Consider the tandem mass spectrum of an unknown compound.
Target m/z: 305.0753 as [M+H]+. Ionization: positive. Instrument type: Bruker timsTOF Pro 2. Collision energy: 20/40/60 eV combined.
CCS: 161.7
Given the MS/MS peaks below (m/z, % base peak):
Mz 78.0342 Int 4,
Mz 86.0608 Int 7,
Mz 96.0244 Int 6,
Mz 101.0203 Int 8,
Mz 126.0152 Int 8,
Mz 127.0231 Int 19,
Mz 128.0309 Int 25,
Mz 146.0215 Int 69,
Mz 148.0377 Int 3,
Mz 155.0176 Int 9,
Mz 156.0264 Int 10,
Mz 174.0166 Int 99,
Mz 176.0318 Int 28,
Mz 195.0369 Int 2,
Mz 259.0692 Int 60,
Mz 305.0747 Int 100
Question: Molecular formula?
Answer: C12H11F3N2O4
Question: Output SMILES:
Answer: O=C(O)C1CN(C(=O)c2ccc(C(F)(F)F)nc2)CCO1
